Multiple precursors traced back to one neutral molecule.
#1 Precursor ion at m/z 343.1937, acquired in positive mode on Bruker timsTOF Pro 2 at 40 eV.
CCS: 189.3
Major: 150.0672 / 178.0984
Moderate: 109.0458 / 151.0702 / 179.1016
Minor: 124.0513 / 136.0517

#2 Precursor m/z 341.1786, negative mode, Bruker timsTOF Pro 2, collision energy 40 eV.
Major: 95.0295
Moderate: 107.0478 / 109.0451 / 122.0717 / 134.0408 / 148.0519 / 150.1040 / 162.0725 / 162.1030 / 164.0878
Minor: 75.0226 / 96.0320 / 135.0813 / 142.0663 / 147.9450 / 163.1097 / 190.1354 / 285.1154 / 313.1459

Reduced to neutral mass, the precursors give 342.1864 from 343.1937 as [M+H]+, 342.1859 from 341.1786 as [M-H]-.
{"formula": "C19H23FN4O", "fragments": "from the [M+H]+ precursor, 178.0984 C9H12N3O+; 150.0672 C7H8N3O+; 109.0458 C7H6F+", "smiles": "Cn1nc(C2CCC2)cc1NC(=O)N(Cc1cccc(F)c1)C1CC1"}
